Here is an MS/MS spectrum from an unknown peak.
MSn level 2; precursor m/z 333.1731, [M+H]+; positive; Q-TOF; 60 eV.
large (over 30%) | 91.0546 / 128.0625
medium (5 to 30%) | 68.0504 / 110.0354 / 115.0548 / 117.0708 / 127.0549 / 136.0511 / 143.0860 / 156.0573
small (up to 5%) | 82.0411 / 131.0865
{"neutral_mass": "332.1649", "precursor_ion": "C17H22FN4O2+", "fragments": "136.0511 C6H6N3O+, 128.0625 C5H7FN3+, 110.0354 C4H4N3O+, 91.0546 C7H7+, 68.0504 C4H6N+", "diagnostic_ions": "91.0546 = benzyl/tropylium", "formula": "C17H21FN4O2", "rdbe": "9", "groups": "alcohol; urea; benzene ring; pyrrolidine; pyrazole", "smiles": "O=C(Nc1ccn(CCF)n1)N1CC(O)C(Cc2ccccc2)C1", "name": "rac-(3R,4S)-3-benzyl-N-[1-(2-fluoroethyl)-1H-pyrazol-3-yl]-4-hydroxypyrrolidine-1-carboxamide"}
